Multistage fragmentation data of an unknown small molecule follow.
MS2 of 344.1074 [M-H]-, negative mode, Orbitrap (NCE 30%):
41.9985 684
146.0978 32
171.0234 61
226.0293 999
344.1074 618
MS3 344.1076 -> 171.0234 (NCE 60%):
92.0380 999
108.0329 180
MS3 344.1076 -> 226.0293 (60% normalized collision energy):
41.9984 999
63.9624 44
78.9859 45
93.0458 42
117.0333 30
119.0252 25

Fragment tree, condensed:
C17H18N3O3S- -(C11H11NO)-> C6H7N2O2S-
C17H18N3O3S- -(C9H10)-> C8H8N3O3S-
formula	C17H19N3O3S
smiles	CC1(c2ccccc2)CN(C(=O)Nc2ccc(S(C)(=O)=O)cn2)C1
